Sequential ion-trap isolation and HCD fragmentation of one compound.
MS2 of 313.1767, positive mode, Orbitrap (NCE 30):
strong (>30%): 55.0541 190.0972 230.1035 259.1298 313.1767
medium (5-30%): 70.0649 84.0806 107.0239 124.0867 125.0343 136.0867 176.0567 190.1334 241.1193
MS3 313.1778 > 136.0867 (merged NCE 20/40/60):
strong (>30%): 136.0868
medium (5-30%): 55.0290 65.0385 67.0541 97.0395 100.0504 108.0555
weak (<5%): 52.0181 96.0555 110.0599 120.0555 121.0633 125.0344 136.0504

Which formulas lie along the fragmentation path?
C16H21N6O+ -(C9H11N3O)-> C7H10N3+
1. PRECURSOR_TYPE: [M+H]+
2. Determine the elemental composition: C16H20N6O
3. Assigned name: 2-{2-[4-(CYCLOPROPYLMETHYL)-4H-1,2,4-TRIAZOL-3-YL]PIPERIDINE-1-CARBONYL}PYRAZINE
4. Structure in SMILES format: O=C(c1cnccn1)N1CCCCC1c1nncn1CC1CC1
